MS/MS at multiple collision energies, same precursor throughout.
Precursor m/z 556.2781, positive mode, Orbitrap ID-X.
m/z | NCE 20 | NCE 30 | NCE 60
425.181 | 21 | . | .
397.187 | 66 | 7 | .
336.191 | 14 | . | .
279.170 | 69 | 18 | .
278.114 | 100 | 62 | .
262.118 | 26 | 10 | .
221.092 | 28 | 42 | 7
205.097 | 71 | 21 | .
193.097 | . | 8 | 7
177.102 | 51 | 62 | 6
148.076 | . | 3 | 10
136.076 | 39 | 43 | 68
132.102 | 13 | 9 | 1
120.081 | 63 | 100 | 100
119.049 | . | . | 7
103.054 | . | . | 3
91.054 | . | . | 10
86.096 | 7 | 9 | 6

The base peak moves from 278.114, C13H16N3O4+, at the lowest energy to 120.081, C8H10N+, at the highest.
adduct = [M+H]+
fragments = 425.181 C22H25N4O5+, 397.187 C21H25N4O4+, 336.191 C17H26N3O4+, 279.170 C15H23N2O3+, 278.114 C13H16N3O4+, 262.118 C13H16N3O3+, 221.092 C11H13N2O3+, 205.097 C11H13N2O2+
formula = C28H37N5O7
smiles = C(c1ccccc1)C(NC(=O)CNC(=O)CNC(=O)C(N)Cc1ccc(O)cc1)C(=O)NC(CC(C)C)C(=O)O
name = Leu-enkephalin
